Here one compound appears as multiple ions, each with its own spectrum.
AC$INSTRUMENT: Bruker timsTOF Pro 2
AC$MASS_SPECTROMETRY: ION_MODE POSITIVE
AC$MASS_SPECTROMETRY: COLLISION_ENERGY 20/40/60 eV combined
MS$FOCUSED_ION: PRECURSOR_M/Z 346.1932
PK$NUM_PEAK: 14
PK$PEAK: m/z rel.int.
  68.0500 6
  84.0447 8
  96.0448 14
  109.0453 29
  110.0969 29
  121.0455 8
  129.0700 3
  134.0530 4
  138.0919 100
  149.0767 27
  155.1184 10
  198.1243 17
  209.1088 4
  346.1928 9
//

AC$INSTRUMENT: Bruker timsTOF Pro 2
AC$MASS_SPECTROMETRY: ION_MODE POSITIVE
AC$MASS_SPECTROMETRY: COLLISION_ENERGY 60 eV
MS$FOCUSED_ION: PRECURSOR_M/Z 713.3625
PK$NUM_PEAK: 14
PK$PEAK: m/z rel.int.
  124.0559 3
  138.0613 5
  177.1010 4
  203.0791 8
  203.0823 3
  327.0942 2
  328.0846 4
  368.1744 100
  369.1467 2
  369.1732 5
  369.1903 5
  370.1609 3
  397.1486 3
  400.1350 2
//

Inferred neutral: 345.1859 from 346.1932 as [M+H]+, 345.1866 from 713.3625 as [2M+Na]+
Provide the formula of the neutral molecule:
C19H24FN3O2
Key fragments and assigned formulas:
from the [M+H]+ precursor, 198.1243 C9H16N3O2+, 149.0767 C10H10F+, 138.0919 C8H12NO+, 110.0969 C7H12N+, 109.0453 C7H6F+
Translate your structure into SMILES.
CC1CC1N1CC(NC(=O)NC2(c3cccc(F)c3)CCC2)CC1=O
